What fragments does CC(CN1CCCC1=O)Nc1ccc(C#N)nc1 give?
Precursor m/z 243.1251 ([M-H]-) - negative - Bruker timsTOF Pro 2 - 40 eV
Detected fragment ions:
84.0460:100 91.0296:4 103.0298:8 117.0463:27 118.0416:40 142.0427:3 144.0565:15
CCS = 158.8
